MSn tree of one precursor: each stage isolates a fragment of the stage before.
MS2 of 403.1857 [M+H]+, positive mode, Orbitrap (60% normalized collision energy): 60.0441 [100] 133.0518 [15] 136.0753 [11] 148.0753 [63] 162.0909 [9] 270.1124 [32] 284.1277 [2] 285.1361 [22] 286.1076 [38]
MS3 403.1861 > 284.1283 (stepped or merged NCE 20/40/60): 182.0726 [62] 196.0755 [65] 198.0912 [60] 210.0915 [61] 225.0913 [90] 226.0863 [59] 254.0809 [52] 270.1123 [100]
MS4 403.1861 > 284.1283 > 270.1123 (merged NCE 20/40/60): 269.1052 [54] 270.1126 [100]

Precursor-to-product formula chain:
C21H27N2O6+ -(C4H9NO3)-> C17H18NO3+ -(CH2)-> C16H16NO3+
From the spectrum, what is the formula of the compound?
C21H26N2O6
Structure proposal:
C(O)C(N)C(=O)Nc1cc(C=Cc2cc(OC)c(OC)c(OC)c2)ccc1OC
Which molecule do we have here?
Ombrabulin
